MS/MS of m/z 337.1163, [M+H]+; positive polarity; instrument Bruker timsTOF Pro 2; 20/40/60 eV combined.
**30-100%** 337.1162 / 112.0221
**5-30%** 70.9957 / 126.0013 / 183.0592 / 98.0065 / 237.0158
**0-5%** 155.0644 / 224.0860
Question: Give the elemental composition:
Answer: C15H20N4OS2
Question: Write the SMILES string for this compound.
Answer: Cc1nc(CN2CCCN(C(=O)c3cnc(C)s3)CC2)cs1
